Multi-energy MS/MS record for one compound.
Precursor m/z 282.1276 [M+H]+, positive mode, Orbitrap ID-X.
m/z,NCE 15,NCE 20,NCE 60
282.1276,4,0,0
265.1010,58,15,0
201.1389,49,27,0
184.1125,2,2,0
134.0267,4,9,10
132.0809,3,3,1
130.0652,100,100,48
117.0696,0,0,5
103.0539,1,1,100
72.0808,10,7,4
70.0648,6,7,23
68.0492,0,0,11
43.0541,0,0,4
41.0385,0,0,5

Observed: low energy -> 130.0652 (C9H8N+) base peak; high energy -> 103.0539 (C8H7+) base peak.
Question: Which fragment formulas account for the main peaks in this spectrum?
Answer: 265.1010 C13H17N2O2S+, 134.0267 C4H8NO2S+, 130.0652 C9H8N+, 103.0539 C8H7+, 72.0808 C4H10N+, 70.0648 C4H8N+, 68.0492 C4H6N+
Question: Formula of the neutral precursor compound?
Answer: C13H19N3O2S
Question: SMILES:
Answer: NC1c2ccccc2CC1NS(=O)(=O)N1CCCC1
